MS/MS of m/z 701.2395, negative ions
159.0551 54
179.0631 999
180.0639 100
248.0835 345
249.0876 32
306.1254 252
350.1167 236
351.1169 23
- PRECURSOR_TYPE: [2M-H]-
- Molecular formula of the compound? C16H18FN3O5
- Can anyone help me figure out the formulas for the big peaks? 306.1254 C15H17FN3O3-; 248.0835 C12H11FN3O2-; 179.0631 C9H8FN2O-
- Compound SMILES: C1(=O)NCCN1c1ccc(F)c(C(=O)N2CCOCC2CC(=O)O)c1
- Instrument: Bruker timsTOF Pro 2
- Energy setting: 60 eV
- CCS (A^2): 243.8
